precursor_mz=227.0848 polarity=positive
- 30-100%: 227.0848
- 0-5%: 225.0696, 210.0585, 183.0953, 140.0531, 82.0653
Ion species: [M+H]+. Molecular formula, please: C10H14N2O2S. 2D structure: Cc1nc(C2CCNCC2)sc1C(=O)O. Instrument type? Orbitrap ID-X. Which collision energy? NCE 20%.
